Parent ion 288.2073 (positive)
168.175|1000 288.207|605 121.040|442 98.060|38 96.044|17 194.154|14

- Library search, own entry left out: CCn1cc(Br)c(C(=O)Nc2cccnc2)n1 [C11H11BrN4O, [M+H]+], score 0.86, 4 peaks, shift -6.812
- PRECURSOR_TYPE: [M+H]+
- Which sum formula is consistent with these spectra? C17H25N3O
- Annotate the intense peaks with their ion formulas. 168.175 C11H22N+; 121.040 C6H5N2O+; 98.060 C5H8NO+
- Structure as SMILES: O=C(Nc1ccncc1)N1CCCC1CC1CCCCC1
- Instrument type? Orbitrap ID-X
- Energy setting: NCE 20%
